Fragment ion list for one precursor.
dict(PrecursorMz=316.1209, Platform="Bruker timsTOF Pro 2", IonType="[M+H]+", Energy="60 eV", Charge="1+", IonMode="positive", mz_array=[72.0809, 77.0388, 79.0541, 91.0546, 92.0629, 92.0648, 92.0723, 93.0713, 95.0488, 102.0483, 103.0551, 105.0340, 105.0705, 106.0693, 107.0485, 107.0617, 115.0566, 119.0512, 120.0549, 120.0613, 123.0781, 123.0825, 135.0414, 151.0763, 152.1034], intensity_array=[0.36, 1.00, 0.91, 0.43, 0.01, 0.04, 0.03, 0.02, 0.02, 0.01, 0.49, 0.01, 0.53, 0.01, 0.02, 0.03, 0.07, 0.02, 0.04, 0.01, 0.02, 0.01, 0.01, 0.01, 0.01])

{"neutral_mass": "315.1140", "precursor_ion": "C14H22NO5S+", "fragments": "105.0705 C8H9+; 103.0551 C8H7+; 91.0546 C7H7+; 77.0388 C6H5+; 72.0809 C4H10N+", "diagnostic_ions": "77.0388 = phenyl", "formula": "C14H21NO5S", "rdbe": "5", "groups": "carboxylic acid, methoxy, sulfonamide, benzene ring", "smiles": "CCN(C(C)C(=O)O)S(=O)(=O)c1cc(C)c(OC)c(C)c1"}
